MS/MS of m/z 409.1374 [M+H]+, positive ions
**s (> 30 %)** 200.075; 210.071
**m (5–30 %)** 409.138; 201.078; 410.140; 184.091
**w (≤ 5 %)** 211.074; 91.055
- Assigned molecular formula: C18H24N4O3S2
- Predicted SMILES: O=C(NCCS(=O)(=O)Cc1ccccc1)Nc1nnc(C2CCCCC2)s1
- Instrument: Bruker timsTOF Pro 2
- Energy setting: 20 eV
- CCS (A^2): 200.6
